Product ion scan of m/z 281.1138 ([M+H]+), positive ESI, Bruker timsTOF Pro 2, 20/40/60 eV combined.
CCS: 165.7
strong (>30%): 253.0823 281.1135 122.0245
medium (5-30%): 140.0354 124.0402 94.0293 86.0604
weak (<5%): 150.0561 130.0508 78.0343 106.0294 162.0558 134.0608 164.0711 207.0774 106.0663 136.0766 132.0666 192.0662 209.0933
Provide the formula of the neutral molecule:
C13H16N2O5
Q: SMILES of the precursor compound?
CCOc1ccc(C(=O)N2CCOCC2C(=O)O)cn1
